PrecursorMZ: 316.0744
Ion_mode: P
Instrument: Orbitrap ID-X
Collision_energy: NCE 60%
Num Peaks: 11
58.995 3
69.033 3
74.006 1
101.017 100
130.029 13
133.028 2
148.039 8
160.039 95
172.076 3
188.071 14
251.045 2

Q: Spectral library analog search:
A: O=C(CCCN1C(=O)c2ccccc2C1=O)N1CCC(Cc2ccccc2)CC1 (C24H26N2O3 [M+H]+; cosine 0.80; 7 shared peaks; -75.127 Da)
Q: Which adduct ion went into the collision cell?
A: [M+H]+
Q: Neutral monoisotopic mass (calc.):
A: 315.0678
Q: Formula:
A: C15H13N3O3S
Q: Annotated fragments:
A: 188.071 C11H10NO2+; 160.039 C9H6NO2+; 101.017 C3H5N2S+
Q: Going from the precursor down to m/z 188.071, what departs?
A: C4H4N2OS
Q: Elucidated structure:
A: O=C(CCCN1C(=O)c2ccccc2C1=O)Nc1nccs1
